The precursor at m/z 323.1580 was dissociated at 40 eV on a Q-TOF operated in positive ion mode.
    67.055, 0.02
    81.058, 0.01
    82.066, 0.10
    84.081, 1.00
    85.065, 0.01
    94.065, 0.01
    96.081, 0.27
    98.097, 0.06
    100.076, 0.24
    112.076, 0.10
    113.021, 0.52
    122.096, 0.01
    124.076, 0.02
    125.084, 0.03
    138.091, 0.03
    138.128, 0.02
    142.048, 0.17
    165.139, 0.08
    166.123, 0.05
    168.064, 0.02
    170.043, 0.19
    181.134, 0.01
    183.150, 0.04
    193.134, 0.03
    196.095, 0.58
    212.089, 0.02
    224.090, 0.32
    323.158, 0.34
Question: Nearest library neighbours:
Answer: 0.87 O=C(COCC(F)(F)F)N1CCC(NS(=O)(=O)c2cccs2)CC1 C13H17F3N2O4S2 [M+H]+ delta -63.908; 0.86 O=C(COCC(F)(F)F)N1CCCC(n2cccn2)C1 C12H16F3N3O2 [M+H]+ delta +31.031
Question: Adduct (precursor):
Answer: [M+H]+
Question: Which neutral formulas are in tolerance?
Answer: C14H21F3N2O3 (+0.9 ppm), C11H22F4N2O4 (-2.6 ppm), C7H18F4N8O2 (+5.7 ppm), C9H22N8O3S (-8.8 ppm); 38 CHNOPSFCl formulas within 10 ppm
Question: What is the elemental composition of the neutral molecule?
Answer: C14H21F3N2O3
Question: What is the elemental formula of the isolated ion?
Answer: C14H22F3N2O3+
Question: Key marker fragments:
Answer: 84.081 = tetrahydropyridinium (piperidine type)
Question: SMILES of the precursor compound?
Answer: O=C(COCC(F)(F)F)N1CCCC(N2CCCCC2=O)C1
